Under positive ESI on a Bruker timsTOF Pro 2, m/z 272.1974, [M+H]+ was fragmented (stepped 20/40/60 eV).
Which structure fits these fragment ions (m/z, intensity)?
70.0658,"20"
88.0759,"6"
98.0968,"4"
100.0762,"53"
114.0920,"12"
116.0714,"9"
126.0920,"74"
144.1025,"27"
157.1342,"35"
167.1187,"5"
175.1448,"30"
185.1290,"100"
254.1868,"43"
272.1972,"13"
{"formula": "C13H25N3O3", "smiles": "CN(CC(O)CN1CCOCC1)C(=O)C1CCCN1"}
